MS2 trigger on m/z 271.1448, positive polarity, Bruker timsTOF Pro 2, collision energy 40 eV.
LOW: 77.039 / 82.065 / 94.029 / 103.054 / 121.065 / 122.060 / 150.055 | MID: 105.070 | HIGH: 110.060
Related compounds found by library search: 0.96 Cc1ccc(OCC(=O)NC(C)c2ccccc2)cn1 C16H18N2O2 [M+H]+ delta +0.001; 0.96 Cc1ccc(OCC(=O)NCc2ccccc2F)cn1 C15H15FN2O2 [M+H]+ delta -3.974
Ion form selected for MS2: [M+H]+
Possible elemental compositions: C10H24Cl2N4 (-1.0 ppm), C16H18N2O2 (+2.6 ppm), C8H23ClN6S (-6.7 ppm); 19 CHNOPSFCl formulas within 10 ppm
State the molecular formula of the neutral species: C16H18N2O2
2D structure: Cc1ccc(OCC(=O)NCc2ccccc2C)cn1
Give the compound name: N-[(2-methylphenyl)methyl]-2-[(6-methylpyridin-3-yl)oxy]acetamide
